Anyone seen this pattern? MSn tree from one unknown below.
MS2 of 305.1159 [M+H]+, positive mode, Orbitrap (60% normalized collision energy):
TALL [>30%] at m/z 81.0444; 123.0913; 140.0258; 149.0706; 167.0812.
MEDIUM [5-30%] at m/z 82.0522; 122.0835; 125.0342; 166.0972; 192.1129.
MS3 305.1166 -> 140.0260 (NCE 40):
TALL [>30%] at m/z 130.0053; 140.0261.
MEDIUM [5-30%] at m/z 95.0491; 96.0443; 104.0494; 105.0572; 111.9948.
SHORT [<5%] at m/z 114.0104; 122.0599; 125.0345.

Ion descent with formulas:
C15H18ClN4O+ -(C8H11N3O)-> C7H7ClN+
Formula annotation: C15H17ClN4O
Q: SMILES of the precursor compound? CC(NC(=O)c1cnc2n1CCCC2)c1ccc(Cl)cn1
